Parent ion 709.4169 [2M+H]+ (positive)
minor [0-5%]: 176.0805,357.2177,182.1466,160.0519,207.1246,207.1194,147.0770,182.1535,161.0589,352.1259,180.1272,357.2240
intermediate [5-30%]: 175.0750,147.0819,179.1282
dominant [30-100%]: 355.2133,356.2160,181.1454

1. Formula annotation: C20H26N4O2
2. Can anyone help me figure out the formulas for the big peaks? 355.2133 C20H27N4O2+, 181.1454 C9H17N4+, 175.0750 C11H11O2+, 147.0819 C10H11O+
3. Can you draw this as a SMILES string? CCc1nc(C2CCN(C(=O)C3CC3c3ccc(OC)cc3)CC2)n[nH]1
4. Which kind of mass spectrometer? Bruker timsTOF Pro 2
5. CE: stepped 20/40/60 eV
6. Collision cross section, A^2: 272.8
